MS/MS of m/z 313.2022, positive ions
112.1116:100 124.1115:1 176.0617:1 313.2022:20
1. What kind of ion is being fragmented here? [M+H]+
2. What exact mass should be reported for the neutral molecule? 312.1950
3. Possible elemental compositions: C18H24N4O (-0.3 ppm), C14H29FO6 (+0.3 ppm), C17H28O5 (+4.0 ppm), C11H21FN10 (+4.7 ppm); 11 CHNOPSFCl formulas within 5 ppm
4. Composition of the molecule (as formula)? C18H24N4O
5. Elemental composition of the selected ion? C18H25N4O+
6. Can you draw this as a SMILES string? CCN1CCCC1CNCc1cccc(Oc2ncccn2)c1
7. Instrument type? Orbitrap ID-X
8. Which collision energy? NCE 20
